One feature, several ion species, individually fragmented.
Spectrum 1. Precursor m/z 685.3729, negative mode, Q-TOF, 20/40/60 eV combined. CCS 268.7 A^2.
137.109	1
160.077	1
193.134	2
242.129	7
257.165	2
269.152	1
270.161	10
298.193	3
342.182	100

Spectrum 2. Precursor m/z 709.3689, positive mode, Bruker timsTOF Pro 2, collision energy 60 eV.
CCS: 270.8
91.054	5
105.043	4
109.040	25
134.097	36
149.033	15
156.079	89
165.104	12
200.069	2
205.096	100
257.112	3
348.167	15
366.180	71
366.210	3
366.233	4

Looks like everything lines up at 343.1901 from 685.3729 as [2M-H]-; 343.1898 from 709.3689 as [2M+Na]+ neutral.
1. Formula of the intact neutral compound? C19H25N3O3
2. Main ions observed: from the [2M-H]- precursor, 342.182 C19H24N3O3-; 270.161 C16H20N3O-; 242.129 C14H16N3O-
3. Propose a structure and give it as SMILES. Cc1nn(C(C)(C)C)cc1C(=O)N(Cc1ccccc1)C(C)C(=O)O
